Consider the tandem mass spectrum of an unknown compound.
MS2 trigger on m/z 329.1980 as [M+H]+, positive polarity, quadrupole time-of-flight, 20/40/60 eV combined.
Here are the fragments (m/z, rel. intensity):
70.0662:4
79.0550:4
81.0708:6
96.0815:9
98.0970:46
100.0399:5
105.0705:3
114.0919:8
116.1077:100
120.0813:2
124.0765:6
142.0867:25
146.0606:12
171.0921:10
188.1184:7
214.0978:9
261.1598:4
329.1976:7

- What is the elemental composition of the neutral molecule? C18H24N4O2
- What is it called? (2S,4S)-4-hydroxy-2-methyl-N-({3-[(1H-pyrazol-1-yl)methyl]phenyl}methyl)piperidine-1-carboxamide
- Resolved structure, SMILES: n1cccn1Cc1cccc(CNC(=O)N2CCC(O)CC2C)c1
